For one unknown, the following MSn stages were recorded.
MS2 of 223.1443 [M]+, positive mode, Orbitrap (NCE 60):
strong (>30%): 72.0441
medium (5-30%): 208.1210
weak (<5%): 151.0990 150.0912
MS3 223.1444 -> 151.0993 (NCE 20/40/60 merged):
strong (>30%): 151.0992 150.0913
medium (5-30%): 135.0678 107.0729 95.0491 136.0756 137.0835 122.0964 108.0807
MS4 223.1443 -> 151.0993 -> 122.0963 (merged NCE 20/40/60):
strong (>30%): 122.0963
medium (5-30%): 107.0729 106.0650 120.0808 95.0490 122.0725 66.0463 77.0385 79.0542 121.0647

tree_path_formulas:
C12H19N2O2+ -(C3H6NO)-> C9H13NO+ -(CHO)-> C8H12N+
FORMULA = C12H19N2O2+
NAME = Neostigmine
SMILES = CN(C)C(=O)Oc1cccc([N+](C)(C)C)c1
